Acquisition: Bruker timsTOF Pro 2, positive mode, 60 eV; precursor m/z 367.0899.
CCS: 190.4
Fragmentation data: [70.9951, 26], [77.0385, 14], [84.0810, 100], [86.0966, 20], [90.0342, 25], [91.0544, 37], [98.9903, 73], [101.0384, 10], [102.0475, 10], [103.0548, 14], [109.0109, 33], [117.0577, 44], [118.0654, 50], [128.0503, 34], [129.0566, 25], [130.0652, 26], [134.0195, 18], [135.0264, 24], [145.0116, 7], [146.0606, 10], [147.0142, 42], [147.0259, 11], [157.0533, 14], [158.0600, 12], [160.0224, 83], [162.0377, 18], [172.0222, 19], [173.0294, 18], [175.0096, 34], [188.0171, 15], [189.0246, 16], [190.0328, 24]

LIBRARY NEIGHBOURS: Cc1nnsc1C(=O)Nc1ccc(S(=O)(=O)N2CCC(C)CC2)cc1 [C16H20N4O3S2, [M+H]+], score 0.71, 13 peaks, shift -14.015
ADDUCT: [M+H]+
CANDIDATE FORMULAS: C11H21ClF2N2O5S (-0.4 ppm), C15H18N4O3S2 (+1.6 ppm), C16H19N2O4PS (+6.3 ppm), C10H22Cl2FN4O3P (+9.7 ppm); 152 CHNOPSFCl formulas within 10 ppm
FORMULA: C15H18N4O3S2
GROUPS: amide, sulfonamide, benzene ring, piperidine
SMILES: Cc1nnsc1C(=O)Nc1ccc(S(=O)(=O)N2CCCCC2)cc1
